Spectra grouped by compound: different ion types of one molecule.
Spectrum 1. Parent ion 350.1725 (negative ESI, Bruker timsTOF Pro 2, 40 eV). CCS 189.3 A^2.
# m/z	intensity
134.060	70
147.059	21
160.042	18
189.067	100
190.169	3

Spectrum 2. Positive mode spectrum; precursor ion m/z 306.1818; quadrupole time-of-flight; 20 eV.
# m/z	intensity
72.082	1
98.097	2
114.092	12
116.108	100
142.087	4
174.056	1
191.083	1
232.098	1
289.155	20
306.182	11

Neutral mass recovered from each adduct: 305.1743 from 350.1725 as [M+HCOO]-; 305.1745 from 306.1818 as [M+H]+.
{"formula": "C16H23N3O3", "fragments": "from the [M+H]+ precursor, 289.155 C16H21N2O3+; 142.087 C7H12NO2+; 116.108 C6H14NO+; 114.092 C6H12NO+", "smiles": "CC1CN(C(=O)NCCc2cccc(C(N)=O)c2)CCCO1", "name": "N-[2-(3-carbamoylphenyl)ethyl]-2-methyl-1,4-oxazepane-4-carboxamide"}
